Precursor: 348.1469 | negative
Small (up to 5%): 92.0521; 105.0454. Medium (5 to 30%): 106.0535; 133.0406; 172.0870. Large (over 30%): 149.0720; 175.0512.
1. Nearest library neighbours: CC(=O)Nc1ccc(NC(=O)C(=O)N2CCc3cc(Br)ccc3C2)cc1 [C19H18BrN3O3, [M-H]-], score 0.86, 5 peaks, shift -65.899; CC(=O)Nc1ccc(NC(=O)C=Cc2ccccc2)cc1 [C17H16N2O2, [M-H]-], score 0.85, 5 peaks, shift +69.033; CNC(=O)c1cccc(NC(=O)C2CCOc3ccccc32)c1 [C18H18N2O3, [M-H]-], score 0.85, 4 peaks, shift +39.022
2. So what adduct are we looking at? [M-H]-
3. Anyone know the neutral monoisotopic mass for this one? 349.1539
4. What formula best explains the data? C19H19N5O2
5. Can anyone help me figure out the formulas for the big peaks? 175.0512 C9H7N2O2-, 172.0870 C10H10N3-, 149.0720 C8H9N2O-, 133.0406 C7H5N2O-, 106.0535 C6H6N2-
6. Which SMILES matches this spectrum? CC(=O)Nc1ccc(NC(=O)Nc2nn(-c3ccccc3)cc2C)cc1
7. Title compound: N-(4-{[(4-methyl-1-phenyl-1H-pyrazol-3-yl)carbamoyl]amino}phenyl)acetamide
8. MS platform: Bruker timsTOF Pro 2
9. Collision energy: 20/40/60 eV combined
10. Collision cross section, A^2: 196.2
